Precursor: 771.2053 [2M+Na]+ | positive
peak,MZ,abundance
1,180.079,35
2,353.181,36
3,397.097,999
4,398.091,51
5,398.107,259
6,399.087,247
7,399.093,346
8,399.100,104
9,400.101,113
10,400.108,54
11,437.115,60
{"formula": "C16H23ClN2O4S", "rdbe": "6", "instrument": "Bruker timsTOF Pro 2", "collision_energy": "40 eV", "ccs": "264.8"}
